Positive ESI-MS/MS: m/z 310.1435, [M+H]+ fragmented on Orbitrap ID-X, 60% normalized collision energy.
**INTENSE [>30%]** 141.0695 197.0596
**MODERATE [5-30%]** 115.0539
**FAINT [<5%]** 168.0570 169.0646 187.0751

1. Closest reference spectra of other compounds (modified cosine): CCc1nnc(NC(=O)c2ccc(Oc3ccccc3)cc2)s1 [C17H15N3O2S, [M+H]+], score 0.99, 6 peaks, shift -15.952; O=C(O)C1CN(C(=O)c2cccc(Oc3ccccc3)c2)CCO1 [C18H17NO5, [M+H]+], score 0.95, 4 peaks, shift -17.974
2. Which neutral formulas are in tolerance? C19H19NO3 (-0.9 ppm), C14H20ClN5O (+1.9 ppm), C12H25ClN3O2P (-3.5 ppm); 18 CHNOPSFCl formulas within 5 ppm
3. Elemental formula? C19H19NO3
4. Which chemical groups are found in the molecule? amide, benzene ring, morpholine, pyrrolidine
5. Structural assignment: O=C(c1ccc(Oc2ccccc2)cc1)N1C2CCC1COC2
